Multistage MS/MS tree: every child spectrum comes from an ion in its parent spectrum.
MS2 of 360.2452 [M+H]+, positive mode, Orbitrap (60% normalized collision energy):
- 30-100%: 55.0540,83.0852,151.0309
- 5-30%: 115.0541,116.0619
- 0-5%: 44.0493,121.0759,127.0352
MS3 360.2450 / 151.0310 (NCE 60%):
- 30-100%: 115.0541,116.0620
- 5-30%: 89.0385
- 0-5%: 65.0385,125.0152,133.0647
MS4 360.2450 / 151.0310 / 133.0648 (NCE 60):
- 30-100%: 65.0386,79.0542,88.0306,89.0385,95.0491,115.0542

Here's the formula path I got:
C23H35ClN+, minus C14H27N gives C9H8Cl+
FORMULA: C23H34ClN
SMILES: CCN(CC=Cc1ccc(C2CCCCC2)c(Cl)c1)C1CCCCC1
